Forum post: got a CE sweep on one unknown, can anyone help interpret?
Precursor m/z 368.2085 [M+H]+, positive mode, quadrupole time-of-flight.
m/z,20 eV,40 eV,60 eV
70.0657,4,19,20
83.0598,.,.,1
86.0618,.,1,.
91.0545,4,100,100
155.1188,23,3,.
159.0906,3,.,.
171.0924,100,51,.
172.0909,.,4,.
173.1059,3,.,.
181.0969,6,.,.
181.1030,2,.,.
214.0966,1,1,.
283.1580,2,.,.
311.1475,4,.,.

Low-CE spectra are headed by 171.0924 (C11H11N2+); high-CE spectra are headed by 91.0545 (C7H7+).
fragments	171.0924 C11H11N2+, 155.1188 C8H15N2O+, 91.0545 C7H7+, 70.0657 C4H8N+
formula	C20H25N5O2
smiles	O=C(NC1CC1)C1CCCN1C(=O)NCc1cnn(Cc2ccccc2)c1
